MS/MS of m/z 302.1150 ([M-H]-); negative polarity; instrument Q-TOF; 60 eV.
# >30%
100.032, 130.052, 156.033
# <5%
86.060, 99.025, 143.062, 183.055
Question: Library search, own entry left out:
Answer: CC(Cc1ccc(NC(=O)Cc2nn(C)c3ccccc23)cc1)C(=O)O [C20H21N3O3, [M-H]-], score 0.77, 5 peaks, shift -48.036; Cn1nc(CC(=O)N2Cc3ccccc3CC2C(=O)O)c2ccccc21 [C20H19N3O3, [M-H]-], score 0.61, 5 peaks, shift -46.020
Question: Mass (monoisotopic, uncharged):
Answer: 303.1219
Question: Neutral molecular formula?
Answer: C15H17N3O4
Question: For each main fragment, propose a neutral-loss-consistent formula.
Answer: 156.033 C9H4N2O-, 143.062 C9H7N2-, 130.052 C5H8NO3-
Question: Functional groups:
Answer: carboxylic acid; amide; benzene ring; morpholine; pyrazole
Question: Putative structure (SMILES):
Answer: Cn1nc(CC(=O)N2CCOCC2C(=O)O)c2ccccc21
